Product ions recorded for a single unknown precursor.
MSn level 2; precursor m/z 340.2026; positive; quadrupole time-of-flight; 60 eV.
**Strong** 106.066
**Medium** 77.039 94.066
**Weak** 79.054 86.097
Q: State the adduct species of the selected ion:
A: [M+H]+
Q: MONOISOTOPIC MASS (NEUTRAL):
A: 339.1947
Q: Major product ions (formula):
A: 106.066 C7H8N+; 94.066 C6H8N+; 86.097 C5H12N+; 79.054 C6H7+; 77.039 C6H5+
Q: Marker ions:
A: 77.039 = phenyl
Q: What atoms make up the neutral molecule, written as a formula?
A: C20H25N3O2
Q: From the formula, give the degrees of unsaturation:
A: 10
Q: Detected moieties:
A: amide, tertiary amine, benzene ring
Q: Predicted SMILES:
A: c1ccc(NC(=O)CN(CC(=O)Nc2ccccc2)CC(C)C)cc1
